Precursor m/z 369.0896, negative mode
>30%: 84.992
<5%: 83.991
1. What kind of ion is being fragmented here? [M-H]-
2. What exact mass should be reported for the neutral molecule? 370.0963
3. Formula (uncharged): C17H17F3N2O2S
4. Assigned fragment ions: 84.992 CF3O-
5. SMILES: CC(NC(=O)C1(c2cccc(OC(F)(F)F)c2)CCC1)c1nccs1
6. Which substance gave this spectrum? N-[(1S)-1-(1,3-thiazol-2-yl)ethyl]-1-[3-(trifluoromethoxy)phenyl]cyclobutane-1-carboxamide
7. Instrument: Bruker timsTOF Pro 2
8. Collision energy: 60 eV
9. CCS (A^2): 181.2
